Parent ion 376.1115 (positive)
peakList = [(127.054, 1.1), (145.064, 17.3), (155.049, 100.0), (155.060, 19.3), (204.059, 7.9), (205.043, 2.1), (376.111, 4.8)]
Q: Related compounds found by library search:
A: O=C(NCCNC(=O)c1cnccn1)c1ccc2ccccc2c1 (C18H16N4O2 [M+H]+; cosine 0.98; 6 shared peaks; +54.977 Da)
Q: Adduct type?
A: [M+H]+
Q: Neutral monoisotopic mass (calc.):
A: 375.1041
Q: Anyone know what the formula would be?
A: C21H17N3O2S
Q: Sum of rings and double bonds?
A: 15
Q: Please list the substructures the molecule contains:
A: amide; benzene ring; thiazole
Q: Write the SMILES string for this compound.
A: O=C(NCCNC(=O)c1cccc2ccccc12)c1nc2ccccc2s1
Q: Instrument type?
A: Orbitrap ID-X
Q: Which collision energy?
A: NCE 20/30/60 merged
